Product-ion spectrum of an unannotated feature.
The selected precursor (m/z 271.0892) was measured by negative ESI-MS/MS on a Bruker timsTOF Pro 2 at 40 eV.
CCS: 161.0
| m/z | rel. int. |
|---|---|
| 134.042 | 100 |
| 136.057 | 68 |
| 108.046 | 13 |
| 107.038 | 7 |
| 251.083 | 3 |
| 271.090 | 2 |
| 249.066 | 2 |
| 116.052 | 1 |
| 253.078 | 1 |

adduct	[M-H]-
formula	C15H13FN2O2
smiles	Cc1cc(=O)c(C(=O)N2CCc3ccc(F)cc32)c[nH]1
